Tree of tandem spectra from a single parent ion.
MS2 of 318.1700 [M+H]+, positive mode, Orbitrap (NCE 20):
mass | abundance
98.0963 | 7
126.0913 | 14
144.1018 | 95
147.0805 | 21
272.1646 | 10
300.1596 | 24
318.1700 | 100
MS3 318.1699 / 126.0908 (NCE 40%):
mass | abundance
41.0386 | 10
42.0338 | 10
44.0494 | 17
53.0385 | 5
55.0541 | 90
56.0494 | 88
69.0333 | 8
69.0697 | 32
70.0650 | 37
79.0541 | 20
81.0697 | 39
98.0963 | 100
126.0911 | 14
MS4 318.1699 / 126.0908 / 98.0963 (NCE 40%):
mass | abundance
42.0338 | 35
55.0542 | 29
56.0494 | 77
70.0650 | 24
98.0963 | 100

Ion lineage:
C18H24NO4+, minus C11H12O3 gives C7H12NO+, minus CO gives C6H12N+
formula: C18H23NO4
smiles: CC1CC(C(=O)O)CN(C(=O)Cc2ccc3c(c2)CCCO3)C1
